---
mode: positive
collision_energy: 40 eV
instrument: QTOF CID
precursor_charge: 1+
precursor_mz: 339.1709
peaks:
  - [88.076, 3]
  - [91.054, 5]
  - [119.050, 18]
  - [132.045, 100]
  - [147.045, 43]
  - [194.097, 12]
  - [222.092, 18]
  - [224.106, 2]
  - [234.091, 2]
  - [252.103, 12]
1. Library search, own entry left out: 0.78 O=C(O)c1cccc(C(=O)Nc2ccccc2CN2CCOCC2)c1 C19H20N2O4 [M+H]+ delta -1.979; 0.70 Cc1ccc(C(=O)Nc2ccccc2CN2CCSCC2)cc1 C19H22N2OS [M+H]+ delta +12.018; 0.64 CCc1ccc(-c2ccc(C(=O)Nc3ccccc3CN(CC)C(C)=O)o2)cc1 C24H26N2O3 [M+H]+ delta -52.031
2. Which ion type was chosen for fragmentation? [M+H]+
3. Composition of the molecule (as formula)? C20H22N2O3
4. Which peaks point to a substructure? 91.054 = benzyl/tropylium
5. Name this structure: N-{2-[(morpholin-4-yl)methyl]phenyl}-1,3-dihydro-2-benzofuran-5-carboxamide
6. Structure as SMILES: O=C(Nc1ccccc1CN1CCOCC1)c1ccc2c(c1)COC2
